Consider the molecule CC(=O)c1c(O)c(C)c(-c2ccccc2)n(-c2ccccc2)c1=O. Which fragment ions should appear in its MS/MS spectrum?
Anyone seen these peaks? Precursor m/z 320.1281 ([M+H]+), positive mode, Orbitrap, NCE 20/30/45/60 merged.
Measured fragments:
# INTENSE (over 30%)
320.128 302.117
# MODERATE (5 to 30%)
190.134 236.107 153.069 180.080
# FAINT (up to 5%)
142.065 105.033 274.122 67.017 130.065
